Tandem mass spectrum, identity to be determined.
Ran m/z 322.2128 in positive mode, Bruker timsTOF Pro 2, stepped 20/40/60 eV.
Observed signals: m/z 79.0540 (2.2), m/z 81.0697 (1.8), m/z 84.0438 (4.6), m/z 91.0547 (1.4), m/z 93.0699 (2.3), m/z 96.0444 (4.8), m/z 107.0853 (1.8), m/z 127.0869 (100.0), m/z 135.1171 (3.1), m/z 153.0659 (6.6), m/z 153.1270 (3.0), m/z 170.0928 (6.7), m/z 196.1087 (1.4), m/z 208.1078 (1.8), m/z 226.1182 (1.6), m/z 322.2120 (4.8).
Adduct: [M+H]+
Neutral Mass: 321.2052
Precursor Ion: C17H28N3O3+
Fragments: 170.0928 C7H12N3O2+, 153.0659 C7H9N2O2+, 127.0869 C6H11N2O+
Formula: C17H27N3O3
Rdbe: 6
Smiles: Cc1cc(CN(C)C(=O)NC2CCOC3(CCCCC3)C2)no1
